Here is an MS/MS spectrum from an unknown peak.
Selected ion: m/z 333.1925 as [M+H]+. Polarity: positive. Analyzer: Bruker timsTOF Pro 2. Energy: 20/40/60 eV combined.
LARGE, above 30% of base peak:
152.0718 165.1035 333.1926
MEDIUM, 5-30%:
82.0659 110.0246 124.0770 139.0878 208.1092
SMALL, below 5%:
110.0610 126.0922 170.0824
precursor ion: C17H25N4O3+
fragments: 208.1092 C10H14N3O2+, 165.1035 C9H13N2O+, 152.0718 C8H10NO2+, 139.0878 C7H11N2O+, 124.0770 C7H10NO+, 110.0610 C6H8NO+, 110.0246 C5H4NO2+, 82.0659 C5H8N+
formula: C17H24N4O3
rdbe: 8
groups: amide; piperidine
smiles: c1(C)nnc(C2CCCN(C(=O)c3nc(C(C)C)oc3C)C2C)o1
